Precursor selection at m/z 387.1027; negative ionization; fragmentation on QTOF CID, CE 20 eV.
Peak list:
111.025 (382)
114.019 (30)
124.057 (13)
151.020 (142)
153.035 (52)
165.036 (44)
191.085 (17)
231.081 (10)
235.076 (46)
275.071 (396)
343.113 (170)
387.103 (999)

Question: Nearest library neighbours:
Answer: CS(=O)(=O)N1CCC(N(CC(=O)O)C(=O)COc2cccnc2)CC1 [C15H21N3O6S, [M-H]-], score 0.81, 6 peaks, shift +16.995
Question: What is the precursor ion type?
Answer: [M-H]-
Question: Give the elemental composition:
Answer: C16H21FN2O6S
Question: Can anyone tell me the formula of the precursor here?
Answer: C16H20FN2O6S-
Question: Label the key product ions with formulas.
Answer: 343.113 C15H20FN2O4S-, 275.071 C10H15N2O5S-, 235.076 C8H15N2O4S-, 165.036 C9H6FO2-, 153.035 C8H6FO2-, 151.020 C8H4FO2-, 111.025 C6H4FO-
Question: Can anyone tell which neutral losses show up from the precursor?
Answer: CO2 (carbon dioxide) to 343.113
Question: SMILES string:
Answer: CS(=O)(=O)N1CCC(N(CC(=O)O)C(=O)COc2ccc(F)cc2)CC1
